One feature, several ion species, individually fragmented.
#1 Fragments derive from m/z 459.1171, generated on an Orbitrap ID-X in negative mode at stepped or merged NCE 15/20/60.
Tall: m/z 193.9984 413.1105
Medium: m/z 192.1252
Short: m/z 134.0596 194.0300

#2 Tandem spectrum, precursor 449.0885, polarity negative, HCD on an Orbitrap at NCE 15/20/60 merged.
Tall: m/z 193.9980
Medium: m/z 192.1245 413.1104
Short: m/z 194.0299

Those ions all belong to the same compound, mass 414.1189 from 459.1171 as [M+HCOO]-, 414.1191 from 449.0885 as [M+Cl]-.
Question: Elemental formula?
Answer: C17H18ClF3N6O
Question: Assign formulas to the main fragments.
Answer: from the [M+HCOO]- precursor, 413.1105 C17H17ClF3N6O-, 193.9984 C7H4ClF3N-, 192.1252 C9H14N5-
Question: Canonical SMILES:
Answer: CN1CCN(c2ncc(NC(=O)Nc3ccc(Cl)c(C(F)(F)F)c3)cn2)CC1
